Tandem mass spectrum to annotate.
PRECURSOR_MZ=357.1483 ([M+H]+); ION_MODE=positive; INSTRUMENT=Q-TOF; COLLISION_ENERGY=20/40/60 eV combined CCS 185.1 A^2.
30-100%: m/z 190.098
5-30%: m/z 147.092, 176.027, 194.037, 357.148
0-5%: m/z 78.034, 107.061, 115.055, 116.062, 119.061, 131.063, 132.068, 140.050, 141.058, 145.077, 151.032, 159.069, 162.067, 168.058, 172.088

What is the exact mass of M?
356.1404
Which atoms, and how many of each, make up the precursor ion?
C19H22ClN4O+
Assign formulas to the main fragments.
194.037 C10H9ClNO+, 176.027 C10H7ClN+, 147.092 C9H11N2+, 145.077 C9H9N2+, 132.068 C8H8N2+
Peak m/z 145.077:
C9H9N2+
Q: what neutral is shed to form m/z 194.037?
C9H13N3
Write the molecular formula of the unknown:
C19H21ClN4O
How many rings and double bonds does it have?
11
Does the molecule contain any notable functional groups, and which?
urea; benzene ring; pyridine; pyrrolidine; aryl chloride
Compound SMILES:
O=C(NC1CCN(c2ccccn2)C1)N1CCc2ccc(Cl)cc2C1
Compound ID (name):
7-chloro-N-[1-(pyridin-2-yl)pyrrolidin-3-yl]-1,2,3,4-tetrahydroisoquinoline-2-carboxamide
